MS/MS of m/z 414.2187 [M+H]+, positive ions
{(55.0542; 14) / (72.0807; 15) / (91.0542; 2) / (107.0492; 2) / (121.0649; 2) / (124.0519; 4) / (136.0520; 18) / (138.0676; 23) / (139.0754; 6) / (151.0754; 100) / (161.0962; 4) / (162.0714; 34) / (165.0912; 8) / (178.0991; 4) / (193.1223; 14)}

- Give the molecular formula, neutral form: C23H28FN3O3
- Exercise: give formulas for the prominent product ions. 162.0714 C10H9FN+; 151.0754 C9H11O2+; 72.0807 C4H10N+
- Marker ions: 91.0542 = benzyl/tropylium
- What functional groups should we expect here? methoxy; urea; benzene ring; indole; aryl fluoride
- Which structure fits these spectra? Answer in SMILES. COc1ccc(C(NC(=O)NCCc2c[nH]c3ccc(F)cc23)C(C)C)cc1OC
- Instrument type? Orbitrap ID-X
- Energy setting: 60% (normalized)
